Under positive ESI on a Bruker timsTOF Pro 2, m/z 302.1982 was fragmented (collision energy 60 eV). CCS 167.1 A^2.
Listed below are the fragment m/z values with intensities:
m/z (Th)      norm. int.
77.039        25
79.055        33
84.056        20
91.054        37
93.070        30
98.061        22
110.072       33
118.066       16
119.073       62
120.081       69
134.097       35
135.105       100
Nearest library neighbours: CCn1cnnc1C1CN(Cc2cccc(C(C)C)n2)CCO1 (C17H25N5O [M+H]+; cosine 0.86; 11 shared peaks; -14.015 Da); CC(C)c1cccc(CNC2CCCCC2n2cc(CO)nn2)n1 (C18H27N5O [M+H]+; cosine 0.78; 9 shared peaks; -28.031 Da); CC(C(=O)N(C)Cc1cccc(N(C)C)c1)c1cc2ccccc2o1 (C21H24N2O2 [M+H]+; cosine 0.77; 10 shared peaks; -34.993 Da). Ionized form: [M+H]+. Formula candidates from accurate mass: C16H23N5O (+2.2 ppm), C14H28N3O2P (-3.3 ppm), C16H31NS2 (+3.8 ppm), C15H27NO5 (+6.6 ppm); 10 CHNOPSFCl formulas within 10 ppm. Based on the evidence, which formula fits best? C16H23N5O. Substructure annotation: tertiary amine; pyridine; morpholine. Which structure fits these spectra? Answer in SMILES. CC(C)c1cccc(CN2CCOC(c3nncn3C)C2)n1.
